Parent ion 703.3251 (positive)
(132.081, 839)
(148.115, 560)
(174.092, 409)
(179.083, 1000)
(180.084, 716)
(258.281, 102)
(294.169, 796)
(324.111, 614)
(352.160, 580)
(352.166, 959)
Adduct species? [2M+H]+. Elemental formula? C20H21N3O3. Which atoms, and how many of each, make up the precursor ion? C40H43N6O6+. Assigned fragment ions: 352.166 C20H22N3O3+; 179.083 C9H11N2O2+; 174.092 C11H12NO+; 132.081 C9H10N+. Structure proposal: CC1c2ccccc2CCN1C(=O)NCCn1c(=O)oc2ccccc21. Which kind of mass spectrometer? Bruker timsTOF Pro 2. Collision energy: 40 eV. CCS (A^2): 240.1.
